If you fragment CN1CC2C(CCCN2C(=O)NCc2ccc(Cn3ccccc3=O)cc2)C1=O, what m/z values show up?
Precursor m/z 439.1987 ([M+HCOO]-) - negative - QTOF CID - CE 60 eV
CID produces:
strong (>30%): 94.031
medium (5-30%): 153.103 151.087
weak (<5%): 96.045
